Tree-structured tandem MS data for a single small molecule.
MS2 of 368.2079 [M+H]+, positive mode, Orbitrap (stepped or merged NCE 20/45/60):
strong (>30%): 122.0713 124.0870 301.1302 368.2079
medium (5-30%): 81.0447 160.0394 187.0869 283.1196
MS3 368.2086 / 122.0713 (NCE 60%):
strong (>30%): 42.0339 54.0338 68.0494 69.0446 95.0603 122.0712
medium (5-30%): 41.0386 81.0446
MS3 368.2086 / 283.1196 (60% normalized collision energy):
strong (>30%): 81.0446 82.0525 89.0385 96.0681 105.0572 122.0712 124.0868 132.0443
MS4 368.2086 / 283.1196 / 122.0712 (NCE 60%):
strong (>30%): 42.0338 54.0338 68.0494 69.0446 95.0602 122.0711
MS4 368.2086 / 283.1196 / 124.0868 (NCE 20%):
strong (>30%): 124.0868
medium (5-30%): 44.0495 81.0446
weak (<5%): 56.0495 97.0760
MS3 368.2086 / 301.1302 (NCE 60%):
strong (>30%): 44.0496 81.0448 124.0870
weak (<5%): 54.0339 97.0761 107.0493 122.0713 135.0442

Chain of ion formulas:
C20H26N5O2+, minus C14H18N2O2 gives C6H8N3+
C20H26N5O2+, minus C5H11N gives C15H15N4O2+, minus C9H7NO2 gives C6H8N3+
C20H26N5O2+, minus C5H11N gives C15H15N4O2+, minus C9H5NO2 gives C6H10N3+
C20H26N5O2+, minus C2H11O2 gives C18H15N5+
Q: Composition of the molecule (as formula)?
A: C20H25N5O2
Q: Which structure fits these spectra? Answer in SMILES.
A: c12cncn1CCN(C(=O)NCc1ccc(C(=O)N3CCCCC3)cc1)C2
